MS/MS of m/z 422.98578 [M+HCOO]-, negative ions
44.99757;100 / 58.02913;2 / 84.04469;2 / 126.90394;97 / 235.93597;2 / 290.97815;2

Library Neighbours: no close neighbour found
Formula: C12H12FIN2O3
Fragments: 44.99757 CHO2-
Smiles: CC(=O)NCC1CN(c2ccc(I)c(F)c2)C(=O)O1
Instrument: Orbitrap ID-X
Collision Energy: NCE 60%
